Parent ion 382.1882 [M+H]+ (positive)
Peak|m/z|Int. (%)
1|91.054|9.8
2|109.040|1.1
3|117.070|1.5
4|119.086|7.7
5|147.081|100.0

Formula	C20H23N5O3
Precursor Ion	C20H24N5O3+
Fragments	147.081 C10H11O+, 119.086 C9H11+, 91.054 C7H7+
Groups	amide, benzene ring, morpholine, pyrazole
Smiles	c1(CCC)ccc(C(=O)N2CCOCC2c2noc(-c3cnn(C)c3)n2)cc1
Name	3-[5-(1-methyl-1H-pyrazol-4-yl)-1,2,4-oxadiazol-3-yl]-4-(4-propylbenzoyl)morpholine
Instrument	Bruker timsTOF Pro 2
Collision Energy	40 eV
Ccs	198.6
